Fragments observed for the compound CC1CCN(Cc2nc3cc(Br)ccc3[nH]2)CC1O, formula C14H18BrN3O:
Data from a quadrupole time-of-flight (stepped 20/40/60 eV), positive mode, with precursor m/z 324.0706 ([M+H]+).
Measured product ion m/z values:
128.1075 <1.000> <C7H14NO+>; 324.0711 <0.499> <C14H19BrN3O+>; 208.9714 <0.078> <C8H6BrN2+>; 196.9714 <0.074> <C7H6BrN2+>; 98.0968 <0.051> <C6H12N+>; 85.0650 <0.027> <C5H9O+>; 116.1074 <0.026> <C6H14NO+>; 110.0968 <0.023> <C7H12N+>
